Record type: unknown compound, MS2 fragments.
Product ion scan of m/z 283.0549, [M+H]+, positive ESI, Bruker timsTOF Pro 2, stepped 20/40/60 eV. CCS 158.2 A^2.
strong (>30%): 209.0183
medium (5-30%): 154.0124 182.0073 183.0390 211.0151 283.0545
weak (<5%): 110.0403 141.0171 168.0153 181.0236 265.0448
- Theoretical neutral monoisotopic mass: 282.0474
- Determine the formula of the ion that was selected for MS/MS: C12H12FN2O3S+
- Note: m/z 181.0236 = C8H6FN2S+
- Give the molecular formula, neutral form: C12H11FN2O3S
- Substructure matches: carboxylic acid; amide; benzene ring; thiazole; aryl fluoride
- Candidate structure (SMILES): Cc1c(F)ccc2sc(NC(=O)C(C)C(=O)O)nc12
